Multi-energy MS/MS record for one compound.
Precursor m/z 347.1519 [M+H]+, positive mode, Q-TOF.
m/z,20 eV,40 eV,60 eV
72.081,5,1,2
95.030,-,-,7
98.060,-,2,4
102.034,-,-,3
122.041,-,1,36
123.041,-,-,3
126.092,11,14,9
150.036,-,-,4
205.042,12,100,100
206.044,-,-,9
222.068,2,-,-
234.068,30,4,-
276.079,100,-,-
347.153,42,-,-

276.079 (C13H11FN3O3+) is most intense at low collision energy but is overtaken by 205.042 (C10H6FN2O2+) at high collision energy.
1. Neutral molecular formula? C17H19FN4O3
2. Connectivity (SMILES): O=C(NCCC(=O)N1CCCC1)c1nn(-c2ccccc2F)cc1O
